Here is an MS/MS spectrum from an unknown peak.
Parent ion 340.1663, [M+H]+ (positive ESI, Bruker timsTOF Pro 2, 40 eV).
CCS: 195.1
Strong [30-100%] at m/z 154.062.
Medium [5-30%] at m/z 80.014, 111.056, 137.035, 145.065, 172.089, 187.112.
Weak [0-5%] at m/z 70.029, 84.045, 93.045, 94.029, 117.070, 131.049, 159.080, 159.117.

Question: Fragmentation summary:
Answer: 187.112 C13H15O+; 172.089 C10H10N3+; 154.062 C6H8N3O2+; 145.065 C10H9O+; 137.035 C6H5N2O2+; 117.070 C9H9+; 111.056 C5H7N2O+; 80.014 C4H2NO+
Question: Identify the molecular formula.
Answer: C19H21N3O3
Question: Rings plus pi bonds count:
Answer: 11
Question: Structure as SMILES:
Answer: Cc1c(C(NC(=O)c2ccc(=O)n(C)n2)C(C)C)oc2ccccc12
Question: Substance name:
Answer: 1-methyl-N-[2-methyl-1-(3-methyl-1-benzofuran-2-yl)propyl]-6-oxo-1,6-dihydropyridazine-3-carboxamide
